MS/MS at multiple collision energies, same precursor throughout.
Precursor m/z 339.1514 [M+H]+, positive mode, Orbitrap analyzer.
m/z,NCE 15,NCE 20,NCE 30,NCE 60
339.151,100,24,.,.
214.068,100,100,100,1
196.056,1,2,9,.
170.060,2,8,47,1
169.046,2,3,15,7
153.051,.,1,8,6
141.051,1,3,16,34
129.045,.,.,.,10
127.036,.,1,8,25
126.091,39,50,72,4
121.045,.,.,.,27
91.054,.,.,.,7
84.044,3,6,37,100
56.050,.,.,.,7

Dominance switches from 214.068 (C10H10F2NO2+) to 84.044 (C4H6NO+) across the collision energy range.
{"formula": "C17H20F2N2O3", "smiles": "CC(C)N1C(=O)CCC1C(=O)NC1(c2c(F)cccc2F)COC1"}
